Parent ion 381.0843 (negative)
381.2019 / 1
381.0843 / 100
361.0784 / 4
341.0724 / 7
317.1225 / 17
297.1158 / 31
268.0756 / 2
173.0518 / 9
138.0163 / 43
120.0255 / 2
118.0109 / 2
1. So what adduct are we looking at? [M-H]-
2. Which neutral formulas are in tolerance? C16H16F2N4O3S (+1.2 ppm), C10H17F2N8O2PS (+3.9 ppm), C8H24Cl2N8OS2 (+6.3 ppm), C17H15N6O3P (-7.2 ppm), C13H26Cl2FO5P (+9.6 ppm); 173 CHNOPSFCl formulas within 10 ppm
3. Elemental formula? C16H16F2N4O3S
4. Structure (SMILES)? CCn1cc(C2OCCC2NS(=O)(=O)c2c(F)cc(C#N)cc2F)cn1
5. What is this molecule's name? 4-cyano-N-[(2R,3S)-2-(1-ethyl-1H-pyrazol-4-yl)oxolan-3-yl]-2,6-difluorobenzene-1-sulfonamide
6. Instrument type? Bruker timsTOF Pro 2
7. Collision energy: 20 eV
8. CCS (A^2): 181.5
